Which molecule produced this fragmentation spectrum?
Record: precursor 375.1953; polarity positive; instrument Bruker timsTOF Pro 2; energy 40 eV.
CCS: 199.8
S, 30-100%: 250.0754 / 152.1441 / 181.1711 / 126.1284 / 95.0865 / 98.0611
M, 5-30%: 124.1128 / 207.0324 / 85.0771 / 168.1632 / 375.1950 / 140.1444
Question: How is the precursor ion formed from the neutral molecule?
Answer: [M+H]+
Question: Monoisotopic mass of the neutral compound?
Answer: 374.1873
Question: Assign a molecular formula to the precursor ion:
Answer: C20H28ClN4O+
Question: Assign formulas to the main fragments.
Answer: 250.0754 C12H13ClN3O+; 207.0324 C10H8ClN2O+; 181.1711 C11H21N2+; 152.1441 C10H18N+; 126.1284 C8H16N+; 124.1128 C8H14N+; 98.0611 C5H8NO+; 95.0865 C7H11+
Question: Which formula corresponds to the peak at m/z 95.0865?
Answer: C7H11+
Question: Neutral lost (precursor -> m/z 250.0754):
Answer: C8H15N
Question: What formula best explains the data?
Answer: C20H27ClN4O
Question: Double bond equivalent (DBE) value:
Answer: 9
Question: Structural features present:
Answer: amide, tertiary amine, nitrile, benzene ring, piperazine, aryl chloride
Question: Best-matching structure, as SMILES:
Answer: C(CC(=O)Nc1ccc(C#N)c(Cl)c1)N1CCN(C)CC12CCCCC2
